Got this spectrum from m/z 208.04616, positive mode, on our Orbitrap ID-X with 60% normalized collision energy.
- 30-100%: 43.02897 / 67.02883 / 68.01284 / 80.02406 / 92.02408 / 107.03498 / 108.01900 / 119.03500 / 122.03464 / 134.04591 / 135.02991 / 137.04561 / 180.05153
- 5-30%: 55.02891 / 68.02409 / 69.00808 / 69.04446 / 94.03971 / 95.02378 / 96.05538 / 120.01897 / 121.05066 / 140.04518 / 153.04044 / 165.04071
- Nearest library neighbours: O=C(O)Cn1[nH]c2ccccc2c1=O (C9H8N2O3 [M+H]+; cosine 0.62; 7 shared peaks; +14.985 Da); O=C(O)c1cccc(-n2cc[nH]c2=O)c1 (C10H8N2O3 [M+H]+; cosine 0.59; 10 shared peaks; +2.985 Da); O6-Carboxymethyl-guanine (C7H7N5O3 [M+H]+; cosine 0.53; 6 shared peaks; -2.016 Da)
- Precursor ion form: [M+H]+
- Monoisotopic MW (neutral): 207.0392
- Molecular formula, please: C7H5N5O3
- Compute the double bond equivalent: 8
- Which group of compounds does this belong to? Organoheterocyclic compounds / Pteridines and derivatives
- Assign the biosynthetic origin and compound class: Alkaloids; Pseudoalkaloids
- Structure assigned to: pterin-6-carboxylic acid
- Enter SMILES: Nc1nc(=O)c2nc(C(=O)O)cnc2[nH]1
- Which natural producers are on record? Capsicum annuum
